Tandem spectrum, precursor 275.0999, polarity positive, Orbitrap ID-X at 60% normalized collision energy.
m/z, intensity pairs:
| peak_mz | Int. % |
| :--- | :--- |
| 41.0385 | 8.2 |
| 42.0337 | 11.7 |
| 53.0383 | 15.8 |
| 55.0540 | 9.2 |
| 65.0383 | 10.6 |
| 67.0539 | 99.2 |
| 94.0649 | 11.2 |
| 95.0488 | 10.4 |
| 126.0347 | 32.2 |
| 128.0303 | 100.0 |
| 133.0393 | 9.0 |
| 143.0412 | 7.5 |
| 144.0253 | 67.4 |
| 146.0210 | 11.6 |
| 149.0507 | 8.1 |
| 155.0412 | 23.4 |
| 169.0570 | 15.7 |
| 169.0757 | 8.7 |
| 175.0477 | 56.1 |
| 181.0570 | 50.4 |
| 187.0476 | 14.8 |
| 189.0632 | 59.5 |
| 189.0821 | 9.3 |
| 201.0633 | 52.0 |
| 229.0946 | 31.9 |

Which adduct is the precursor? [M+H]+
exact_mass_neutral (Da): 274.0929
Formulas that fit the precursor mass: C17H16ClF (+0.6 ppm), C12H13F3N2O2 (-1.1 ppm), C7H19N2O7P (-1.3 ppm), C7H19FN4O2S2 (-2.6 ppm); 14 CHNOPSFCl formulas within 5 ppm
Formula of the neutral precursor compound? C12H13F3N2O2
DBE: 6
Present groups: carboxylic acid, pyridine, piperidine, trifluoromethyl
Any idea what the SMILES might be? O=C(O)C1CCCN(c2ncccc2C(F)(F)F)C1
